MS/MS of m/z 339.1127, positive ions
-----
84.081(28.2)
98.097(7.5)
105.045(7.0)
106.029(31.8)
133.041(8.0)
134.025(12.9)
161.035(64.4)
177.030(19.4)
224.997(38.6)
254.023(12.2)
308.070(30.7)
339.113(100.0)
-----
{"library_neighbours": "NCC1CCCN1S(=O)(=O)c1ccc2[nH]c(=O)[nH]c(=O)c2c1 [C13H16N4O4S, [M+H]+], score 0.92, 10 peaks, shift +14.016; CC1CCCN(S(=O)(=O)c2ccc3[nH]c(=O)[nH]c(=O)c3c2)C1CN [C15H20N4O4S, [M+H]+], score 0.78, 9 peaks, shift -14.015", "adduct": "[M+H]+", "formula": "C14H18N4O4S", "fragments": "308.070 C13H14N3O4S+, 224.997 C8H5N2O4S+, 161.035 C8H5N2O2+", "name": "6-({2-[(methylamino)methyl]pyrrolidin-1-yl}sulfonyl)-1,2,3,4-tetrahydroquinazoline-2,4-dione", "smiles": "N(C)CC1CCCN1S(=O)(=O)c1ccc2[nH]c(=O)[nH]c(=O)c2c1", "instrument": "Bruker timsTOF Pro 2", "collision_energy": "stepped 20/40/60 eV", "ccs": "180.7"}
